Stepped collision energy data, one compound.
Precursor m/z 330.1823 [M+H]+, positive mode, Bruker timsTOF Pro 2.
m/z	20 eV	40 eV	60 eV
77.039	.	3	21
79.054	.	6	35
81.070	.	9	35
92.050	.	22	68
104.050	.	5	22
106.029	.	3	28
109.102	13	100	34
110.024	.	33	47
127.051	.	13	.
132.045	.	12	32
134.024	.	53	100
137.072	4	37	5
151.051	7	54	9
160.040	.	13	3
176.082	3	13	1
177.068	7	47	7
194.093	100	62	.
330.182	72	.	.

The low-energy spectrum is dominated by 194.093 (C9H12N3O2+), the high-energy spectrum by 134.024 (C7H4NO2+).
Q: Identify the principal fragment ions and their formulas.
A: 194.093 C9H12N3O2+, 176.082 C9H10N3O+, 160.040 C9H6NO2+, 151.051 C7H7N2O2+, 137.072 C7H9N2O+, 134.024 C7H4NO2+, 132.045 C8H6NO+, 127.051 C5H7N2O2+
Q: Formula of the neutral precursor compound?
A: C18H23N3O3
Q: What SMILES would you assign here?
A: O=C(C1CCC2(CC1)CC2)N1CC2CC1C2c1ocnc1C(N)=O
